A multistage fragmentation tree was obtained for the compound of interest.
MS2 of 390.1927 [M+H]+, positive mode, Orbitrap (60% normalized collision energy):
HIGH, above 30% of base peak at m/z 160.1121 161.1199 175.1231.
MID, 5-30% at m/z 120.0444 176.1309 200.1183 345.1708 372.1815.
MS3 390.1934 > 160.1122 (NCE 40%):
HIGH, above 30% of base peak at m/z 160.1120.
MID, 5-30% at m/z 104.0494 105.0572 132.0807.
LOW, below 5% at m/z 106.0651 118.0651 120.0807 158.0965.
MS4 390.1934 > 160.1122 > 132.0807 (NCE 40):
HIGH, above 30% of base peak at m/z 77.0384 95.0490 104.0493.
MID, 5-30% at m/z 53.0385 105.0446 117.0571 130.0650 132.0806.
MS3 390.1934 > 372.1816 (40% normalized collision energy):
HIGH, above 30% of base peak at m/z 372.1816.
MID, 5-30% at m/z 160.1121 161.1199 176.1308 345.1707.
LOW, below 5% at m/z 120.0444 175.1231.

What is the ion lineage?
C22H24N5O2+ -(C11H10N4O2)-> C11H14N+ -(C2H4)-> C9H10N+
C22H24N5O2+ -(H2O)-> C22H22N5O+
- What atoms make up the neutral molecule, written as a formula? C22H23N5O2
- Any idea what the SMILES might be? O=C(O)c1ccccc1Nc1ccnc(Nc2ccc(N3CCCCC3)cc2)n1
